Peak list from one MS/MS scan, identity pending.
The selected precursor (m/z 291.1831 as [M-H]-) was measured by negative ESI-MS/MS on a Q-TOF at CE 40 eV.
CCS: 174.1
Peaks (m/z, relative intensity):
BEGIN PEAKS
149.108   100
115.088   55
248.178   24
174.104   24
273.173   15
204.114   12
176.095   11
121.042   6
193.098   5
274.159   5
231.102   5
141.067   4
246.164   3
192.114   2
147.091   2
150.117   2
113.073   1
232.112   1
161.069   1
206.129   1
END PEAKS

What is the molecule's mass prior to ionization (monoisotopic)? 292.1899
Neutral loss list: H2O (water) to 273.173, CHNO (isocyanic acid) to 248.178
Give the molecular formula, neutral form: C15H24N4O2
Can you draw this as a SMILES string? CC(C)N(CC(N)=O)C(=O)c1c[nH]nc1C1CCCCC1
Substance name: 2-[1-(3-cyclohexyl-1H-pyrazol-4-yl)-N-(propan-2-yl)formamido]acetamide
